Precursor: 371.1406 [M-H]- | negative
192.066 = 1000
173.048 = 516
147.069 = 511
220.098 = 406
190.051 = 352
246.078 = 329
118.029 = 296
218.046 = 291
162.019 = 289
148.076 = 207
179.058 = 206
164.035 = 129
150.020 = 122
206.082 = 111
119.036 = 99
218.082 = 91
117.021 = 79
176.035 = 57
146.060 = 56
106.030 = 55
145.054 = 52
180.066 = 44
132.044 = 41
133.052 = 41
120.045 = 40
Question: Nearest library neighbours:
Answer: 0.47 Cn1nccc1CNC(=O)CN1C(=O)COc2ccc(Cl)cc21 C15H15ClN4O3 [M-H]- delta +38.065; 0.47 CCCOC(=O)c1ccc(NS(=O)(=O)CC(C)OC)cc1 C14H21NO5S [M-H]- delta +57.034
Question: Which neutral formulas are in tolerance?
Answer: C17H34Cl2S2 (-0.1 ppm), C20H21FN2O4 (-1.8 ppm), C13H30ClN4O2PS (-9.9 ppm); 98 CHNOPSFCl formulas within 10 ppm
Question: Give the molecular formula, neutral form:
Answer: C20H21FN2O4
Question: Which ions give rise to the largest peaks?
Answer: 220.098 C12H14NO3-, 192.066 C10H10NO3-, 190.051 C10H8NO3-, 173.048 C10H7NO2-, 147.069 C9H9NO-
Question: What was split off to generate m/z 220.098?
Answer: C8H6FNO
Question: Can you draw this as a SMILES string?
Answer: c1cc2c(cc1C(=O)OCC)N(CC(=O)NCc1ccc(F)cc1)CCO2
Question: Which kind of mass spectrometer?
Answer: Bruker timsTOF Pro 2
Question: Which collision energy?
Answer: 40 eV
Question: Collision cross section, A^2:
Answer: 191.8
